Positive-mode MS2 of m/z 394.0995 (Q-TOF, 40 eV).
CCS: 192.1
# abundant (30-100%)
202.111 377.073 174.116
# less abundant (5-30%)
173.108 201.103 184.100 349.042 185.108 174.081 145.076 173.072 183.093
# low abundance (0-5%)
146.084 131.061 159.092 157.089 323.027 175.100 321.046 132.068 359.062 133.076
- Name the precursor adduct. [M+H]+
- What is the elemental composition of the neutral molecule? C18H20ClN3O3S
- Hydrogen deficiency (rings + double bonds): 10
- Substructures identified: amide, aniline nitrogen, sulfonamide, benzene ring, piperidine, aryl chloride
- Translate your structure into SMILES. NC(=O)c1cc(N2CCCCC2)ccc1NS(=O)(=O)c1ccc(Cl)cc1
